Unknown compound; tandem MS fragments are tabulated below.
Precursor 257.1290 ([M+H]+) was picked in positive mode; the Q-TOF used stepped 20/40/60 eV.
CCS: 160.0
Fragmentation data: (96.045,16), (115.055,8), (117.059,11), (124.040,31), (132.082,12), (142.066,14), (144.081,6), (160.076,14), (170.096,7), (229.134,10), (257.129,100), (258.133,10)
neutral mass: 256.1212
precursor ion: C15H17N2O2+
fragments: 160.076 C10H10NO+; 142.066 C10H8N+; 132.082 C9H10N+; 124.040 C6H6NO2+; 96.045 C5H6NO+
formula: C15H16N2O2
smiles: Cc1nc(C)c(C(=O)N2CCc3c(C)cccc32)o1
